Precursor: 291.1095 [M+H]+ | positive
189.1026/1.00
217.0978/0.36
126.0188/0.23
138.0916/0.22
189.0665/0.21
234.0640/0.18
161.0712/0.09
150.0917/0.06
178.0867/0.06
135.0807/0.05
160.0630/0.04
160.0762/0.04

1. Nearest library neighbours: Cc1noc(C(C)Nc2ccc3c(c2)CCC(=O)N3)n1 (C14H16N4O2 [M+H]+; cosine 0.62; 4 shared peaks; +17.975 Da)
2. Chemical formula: C13H14N4O4
3. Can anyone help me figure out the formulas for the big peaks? 138.0916 C8H12NO+
4. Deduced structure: CCOc1ccccc1NC(=O)c1cn(CC(=O)O)nn1
5. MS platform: Orbitrap ID-X
6. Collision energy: NCE 20%
